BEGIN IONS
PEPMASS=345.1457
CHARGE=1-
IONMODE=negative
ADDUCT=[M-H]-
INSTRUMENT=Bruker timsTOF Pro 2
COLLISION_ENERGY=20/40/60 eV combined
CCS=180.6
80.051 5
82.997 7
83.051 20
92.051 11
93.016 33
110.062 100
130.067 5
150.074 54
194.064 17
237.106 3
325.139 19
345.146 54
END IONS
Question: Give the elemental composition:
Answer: C16H24F2N2O2S
Question: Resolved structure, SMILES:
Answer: CC(C)CC(NC(=O)N1CCOC(C)(C(F)F)C1)c1cccs1
